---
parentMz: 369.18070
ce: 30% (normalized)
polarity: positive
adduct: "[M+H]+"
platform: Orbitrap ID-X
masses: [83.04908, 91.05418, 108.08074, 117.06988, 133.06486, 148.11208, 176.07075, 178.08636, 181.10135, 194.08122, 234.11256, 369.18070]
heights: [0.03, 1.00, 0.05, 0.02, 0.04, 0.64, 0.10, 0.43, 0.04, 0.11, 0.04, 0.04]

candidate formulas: C21H24N2O4 (-0.5 ppm), C21H30ClFS (-1.8 ppm), C18H25FN2O5 (-3.6 ppm), C11H26Cl2N10 (+4.1 ppm), C14H29FN4O2S2 (+5.0 ppm); 35 CHNOPSFCl formulas within 5 ppm
formula: C21H24N2O4
precursor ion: C21H25N2O4+
fragments: 178.08636 C10H12NO2+; 148.11208 C10H14N+; 91.05418 C7H7+
diagnostic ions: 91.05418 = benzyl/tropylium
rdbe: 11
class: Ethers
smiles: CC1(C)OC(C(=O)NCc2ccccc2)C(C(=O)NCc2ccccc2)O1
